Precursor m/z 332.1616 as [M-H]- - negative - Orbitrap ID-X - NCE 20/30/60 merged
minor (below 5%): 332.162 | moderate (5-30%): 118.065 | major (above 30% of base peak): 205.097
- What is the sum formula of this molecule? C17H23N3O4
- Precursor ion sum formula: C17H22N3O4-
- Molecular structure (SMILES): COC(=O)N1CCc2ccc(NC(=O)NC3CCOCC3)cc2C1
